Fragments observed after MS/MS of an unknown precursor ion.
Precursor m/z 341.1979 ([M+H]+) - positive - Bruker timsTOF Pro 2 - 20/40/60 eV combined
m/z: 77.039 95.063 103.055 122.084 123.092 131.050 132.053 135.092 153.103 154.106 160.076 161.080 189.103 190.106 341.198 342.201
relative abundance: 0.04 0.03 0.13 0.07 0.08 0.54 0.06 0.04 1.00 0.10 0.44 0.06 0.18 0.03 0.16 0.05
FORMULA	C19H24N4O2
NAME	7-[({[(2R,3S)-2-(1-methyl-1H-pyrazol-5-yl)oxolan-3-yl]methyl}amino)methyl]-1,2,3,4-tetrahydroisoquinolin-1-one
SMILES	Cn1nccc1C1OCCC1CNCc1ccc2c(c1)C(=O)NCC2
